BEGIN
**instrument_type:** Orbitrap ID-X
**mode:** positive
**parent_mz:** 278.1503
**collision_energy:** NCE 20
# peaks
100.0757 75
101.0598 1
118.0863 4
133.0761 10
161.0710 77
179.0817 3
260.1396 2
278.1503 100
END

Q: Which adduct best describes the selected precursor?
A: [M+H]+
Q: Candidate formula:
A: C14H19N3O3
Q: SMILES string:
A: O=C(O)CCCCNC(=O)C1CCc2ncncc2C1
